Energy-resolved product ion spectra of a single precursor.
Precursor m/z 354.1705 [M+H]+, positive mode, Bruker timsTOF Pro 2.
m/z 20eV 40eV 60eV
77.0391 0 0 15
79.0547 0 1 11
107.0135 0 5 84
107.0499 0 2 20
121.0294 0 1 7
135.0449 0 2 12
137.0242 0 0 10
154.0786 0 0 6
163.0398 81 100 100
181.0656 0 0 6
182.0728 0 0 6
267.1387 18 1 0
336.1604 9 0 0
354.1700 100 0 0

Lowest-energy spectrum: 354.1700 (C21H24NO4+) on top. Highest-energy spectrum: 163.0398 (C9H7O3+) on top.
{"fragments": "163.0398 C9H7O3+; 135.0449 C8H7O2+; 107.0499 C7H7O+; 107.0135 C6H3O2+; 79.0547 C6H7+; 77.0391 C6H5+", "formula": "C21H23NO4", "smiles": "c12cccc(C(=O)N3CCOC(c4ccc(CC)cc4)C3)c1OCCO2"}
